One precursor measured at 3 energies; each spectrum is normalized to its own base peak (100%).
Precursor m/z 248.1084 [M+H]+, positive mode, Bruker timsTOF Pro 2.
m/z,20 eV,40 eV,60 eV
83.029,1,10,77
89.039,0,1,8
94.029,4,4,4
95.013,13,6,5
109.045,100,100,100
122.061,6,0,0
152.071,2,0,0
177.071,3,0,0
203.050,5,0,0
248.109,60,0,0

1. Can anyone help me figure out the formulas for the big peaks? 109.045 C7H6F+, 95.013 C5H3O2+
2. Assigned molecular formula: C14H14FNO2
3. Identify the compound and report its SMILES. CCN(Cc1cccc(F)c1)C(=O)c1ccoc1
